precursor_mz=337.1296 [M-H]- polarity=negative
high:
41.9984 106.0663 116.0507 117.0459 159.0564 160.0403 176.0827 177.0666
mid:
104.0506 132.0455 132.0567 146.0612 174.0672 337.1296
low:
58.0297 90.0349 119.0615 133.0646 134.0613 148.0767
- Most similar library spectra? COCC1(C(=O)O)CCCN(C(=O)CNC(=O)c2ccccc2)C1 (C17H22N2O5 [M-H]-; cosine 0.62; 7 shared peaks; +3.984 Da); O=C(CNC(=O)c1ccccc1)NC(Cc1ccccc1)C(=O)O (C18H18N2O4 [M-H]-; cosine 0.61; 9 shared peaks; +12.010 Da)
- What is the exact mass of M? 338.1379
- Candidate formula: C18H18N4O3
- Indicative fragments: 41.9984 = cyanate
- Putative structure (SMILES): CC(=O)Nc1ccc(C=NNC(=O)CNC(=O)c2ccccc2)cc1
- MS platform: Orbitrap ID-X, MSn scans merged into one pseudo-MS2
- Collision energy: stepped or merged NCE 20/30/40/60
